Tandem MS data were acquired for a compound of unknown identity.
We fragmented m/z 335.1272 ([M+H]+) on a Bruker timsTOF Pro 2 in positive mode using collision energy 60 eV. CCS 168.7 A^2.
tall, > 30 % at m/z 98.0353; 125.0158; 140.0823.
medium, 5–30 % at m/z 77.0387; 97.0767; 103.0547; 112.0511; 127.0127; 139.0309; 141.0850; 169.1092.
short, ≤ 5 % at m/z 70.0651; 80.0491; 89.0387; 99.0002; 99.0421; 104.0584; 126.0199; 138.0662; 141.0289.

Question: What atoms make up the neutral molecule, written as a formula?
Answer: C16H19ClN4O2
Question: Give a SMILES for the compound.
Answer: C1CCN(C(=O)CCc2ccc(Cl)cc2)CC1c1nc(=O)[nH][nH]1
